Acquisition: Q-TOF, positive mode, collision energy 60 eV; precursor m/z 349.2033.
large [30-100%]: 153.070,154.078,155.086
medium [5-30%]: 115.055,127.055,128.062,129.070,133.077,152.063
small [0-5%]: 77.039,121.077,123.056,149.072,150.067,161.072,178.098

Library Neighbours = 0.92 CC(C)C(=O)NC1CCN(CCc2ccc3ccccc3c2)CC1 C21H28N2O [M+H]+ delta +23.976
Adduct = [M+H]+
Formula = C21H24N4O
Smiles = CC(NC(=O)c1c[nH]nc1C1CCCNC1)c1cccc2ccccc12
Name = N-[1-(naphthalen-1-yl)ethyl]-3-(piperidin-3-yl)-1H-pyrazole-4-carboxamide
